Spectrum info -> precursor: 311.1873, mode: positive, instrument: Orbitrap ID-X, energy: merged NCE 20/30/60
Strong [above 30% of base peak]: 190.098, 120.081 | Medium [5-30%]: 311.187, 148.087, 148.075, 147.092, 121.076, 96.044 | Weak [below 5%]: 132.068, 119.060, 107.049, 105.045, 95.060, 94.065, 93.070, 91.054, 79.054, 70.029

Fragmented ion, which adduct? [M+H]+
What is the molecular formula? C18H22N4O
In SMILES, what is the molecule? Cc1ccc(N(C)C(=O)N2CCN(c3ccccn3)CC2)cc1
Name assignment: N-methyl-N-(4-methylphenyl)-4-(pyridin-2-yl)piperazine-1-carboxamide
